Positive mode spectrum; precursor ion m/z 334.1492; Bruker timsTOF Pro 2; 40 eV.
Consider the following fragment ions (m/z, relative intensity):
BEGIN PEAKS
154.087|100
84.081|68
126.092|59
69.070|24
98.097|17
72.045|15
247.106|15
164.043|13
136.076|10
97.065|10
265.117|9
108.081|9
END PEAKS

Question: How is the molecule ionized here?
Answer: [M+H]+
Question: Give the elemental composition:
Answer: C13H18F3N5O2
Question: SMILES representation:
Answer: CN1CCCCC(C(=O)NCC(n2cncn2)C(F)(F)F)C1=O
